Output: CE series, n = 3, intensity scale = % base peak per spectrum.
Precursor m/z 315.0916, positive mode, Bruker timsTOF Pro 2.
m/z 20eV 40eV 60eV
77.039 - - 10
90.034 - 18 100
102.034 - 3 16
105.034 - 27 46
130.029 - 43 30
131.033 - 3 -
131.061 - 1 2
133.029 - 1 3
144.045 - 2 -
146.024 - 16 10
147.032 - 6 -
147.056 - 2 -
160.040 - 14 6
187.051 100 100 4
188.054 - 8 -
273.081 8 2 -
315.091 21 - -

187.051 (C10H7N2O2+) is most intense at low collision energy but is overtaken by 90.034 (C6H4N+) at high collision energy.
ADDUCT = [M+H]+
FRAGMENTS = 187.051 C10H7N2O2+; 130.029 C8H4NO+; 105.034 C7H5O+; 102.034 C7H4N+; 90.034 C6H4N+
FORMULA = C15H14N4O2S
SMILES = n1nc(C)oc1-c1ccccc1C(=O)Nc1ncc(CC)s1
